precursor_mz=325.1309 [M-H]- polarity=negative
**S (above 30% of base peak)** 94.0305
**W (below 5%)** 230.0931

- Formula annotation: C17H18N4O3
- Peak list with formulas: 94.0305 C5H4NO-
- Name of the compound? 5-[(2S,4R)-4-methoxy-2-[(pyridin-3-yloxy)methyl]pyrrolidine-1-carbonyl]-1H-pyrrole-3-carbonitrile
- Molecular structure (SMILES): COC1CC(COc2cccnc2)N(C(=O)c2cc(C#N)c[nH]2)C1
- MS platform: Bruker timsTOF Pro 2
- Which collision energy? stepped 20/40/60 eV
- Collision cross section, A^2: 178.8
